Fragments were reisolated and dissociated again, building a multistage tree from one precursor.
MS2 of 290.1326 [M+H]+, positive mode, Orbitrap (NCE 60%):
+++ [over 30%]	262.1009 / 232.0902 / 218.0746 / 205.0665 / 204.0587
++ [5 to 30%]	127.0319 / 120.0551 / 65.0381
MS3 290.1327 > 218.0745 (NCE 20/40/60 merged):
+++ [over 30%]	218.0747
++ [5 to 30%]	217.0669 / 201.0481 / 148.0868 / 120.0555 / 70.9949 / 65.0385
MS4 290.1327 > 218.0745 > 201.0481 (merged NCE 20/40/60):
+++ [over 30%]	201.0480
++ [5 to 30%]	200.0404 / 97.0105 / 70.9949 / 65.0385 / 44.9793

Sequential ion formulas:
C15H20N3OS+ -(C4H8O)-> C11H12N3S+ -(H3N)-> C11H9N2S+
formula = C15H19N3OS
smiles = CCNc1cc(-c2nc(C3CCOCC3)cs2)ccn1
